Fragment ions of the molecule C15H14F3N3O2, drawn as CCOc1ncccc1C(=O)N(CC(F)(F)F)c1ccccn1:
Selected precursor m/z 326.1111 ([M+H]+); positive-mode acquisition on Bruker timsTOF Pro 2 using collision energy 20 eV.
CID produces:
Big peaks (>30%): 177.064, 150.056, 122.024 | Mid-size peaks (5-30%): 326.112 | Small peaks (<5%): 298.080, 231.074, 203.043
